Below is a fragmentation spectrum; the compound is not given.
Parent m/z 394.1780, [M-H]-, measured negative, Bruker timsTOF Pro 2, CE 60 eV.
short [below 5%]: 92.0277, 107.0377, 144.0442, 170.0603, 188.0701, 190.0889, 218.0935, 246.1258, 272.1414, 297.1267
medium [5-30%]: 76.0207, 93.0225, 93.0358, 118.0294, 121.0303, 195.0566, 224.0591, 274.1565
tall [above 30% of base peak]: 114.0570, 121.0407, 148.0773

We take [M-H]-, so the intact neutral weighs 394.1780 + 1.0073 = 395.1853 Da.
Q: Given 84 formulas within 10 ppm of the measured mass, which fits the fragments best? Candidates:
C22H25N3O4 +1.9 ppm, 99%
C20H30NO5P -2.2 ppm, 100%
C21H30ClNO4 -2.7 ppm, 100%
C16H26N7O3P +4.6 ppm, 100%
Tied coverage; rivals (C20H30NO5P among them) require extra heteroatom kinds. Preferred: C22H25N3O4, +1.9 ppm, RDBE 12.
Consistent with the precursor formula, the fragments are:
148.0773 C9H10NO-, loss of C13H14N2O3
121.0407 C6H5N2O-, loss of C16H19NO3
93.0358 C6H5O-, loss of C16H19N3O3
93.0225 C5H3NO-, loss of C17H21N2O3
76.0207 C5H2N-, loss of C17H22N2O4
We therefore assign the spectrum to O=C(NCc1ccc(OCC2CC2)nc1)C1CCCN1C(=O)c1ccccc1O, a compound of formula C22H25N3O4.
